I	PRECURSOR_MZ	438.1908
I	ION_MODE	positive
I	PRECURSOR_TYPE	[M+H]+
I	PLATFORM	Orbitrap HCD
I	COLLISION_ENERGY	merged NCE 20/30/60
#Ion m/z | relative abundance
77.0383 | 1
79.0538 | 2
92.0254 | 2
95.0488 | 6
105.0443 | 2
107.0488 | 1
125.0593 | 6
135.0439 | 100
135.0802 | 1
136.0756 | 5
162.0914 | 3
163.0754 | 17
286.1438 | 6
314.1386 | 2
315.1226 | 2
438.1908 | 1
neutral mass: 437.1838
precursor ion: C25H28NO6+
diagnostic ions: 135.0439 = methylenedioxybenzyl or methoxybenzoyl
formula: C25H27NO6
groups: amide, alcohol, methoxy, benzene ring
smiles: COc1ccc(OCC(O)CN(C(=O)c2ccc(OC)cc2)c2ccc(OC)cc2)cc1
